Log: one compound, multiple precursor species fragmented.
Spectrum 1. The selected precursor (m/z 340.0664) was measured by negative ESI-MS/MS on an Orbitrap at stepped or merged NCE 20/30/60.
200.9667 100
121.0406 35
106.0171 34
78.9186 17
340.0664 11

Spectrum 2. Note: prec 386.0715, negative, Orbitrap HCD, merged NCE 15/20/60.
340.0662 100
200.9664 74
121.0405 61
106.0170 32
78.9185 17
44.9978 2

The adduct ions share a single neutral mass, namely 341.0737 from 340.0664 as [M-H]-; 341.0733 from 386.0715 as [M+HCOO]-.
formula	C14H20BrN3O2
fragments	from the [M-H]- precursor, 200.9667 C6H6BrN2O-, 121.0406 C6H5N2O-, 78.9186 Br-
smiles	CC(C)C1(CNC(=O)Nc2cc(=O)n(C)cc2Br)CC1
name	1-(5-bromo-1-methyl-2-oxo-1,2-dihydropyridin-4-yl)-3-{[1-(propan-2-yl)cyclopropyl]methyl}urea
